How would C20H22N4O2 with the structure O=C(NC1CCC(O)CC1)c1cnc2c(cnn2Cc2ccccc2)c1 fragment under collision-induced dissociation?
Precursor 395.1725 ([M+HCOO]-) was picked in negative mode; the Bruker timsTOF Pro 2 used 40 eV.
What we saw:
over 30%: [208.0888 349.1659]
5 to 30%: [331.1578]
Collision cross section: 281.0
